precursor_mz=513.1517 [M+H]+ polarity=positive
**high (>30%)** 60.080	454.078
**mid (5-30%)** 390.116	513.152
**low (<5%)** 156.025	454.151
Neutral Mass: 512.1442
Candidate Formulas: C24H22F2N6O3S (+0.4 ppm), C31H25FO4S (-2.6 ppm), C16H27ClF2N10OS2 (-4.5 ppm); 254 CHNOPSFCl formulas within 5 ppm
Formula: C24H22F2N6O3S
Fragments: 454.078 C21H14F2N5O3S+; 390.116 C21H14F2N5O+; 156.025 C7H4F2NO+; 60.080 C3H10N+
Smiles: CCN(C)S(=O)(=O)Nc1ccc(F)c(C(=O)c2c[nH]c3ncc(-c4cnc(C5CC5)nc4)cc23)c1F
Instrument: Orbitrap ID-X
Collision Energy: 20% (normalized)
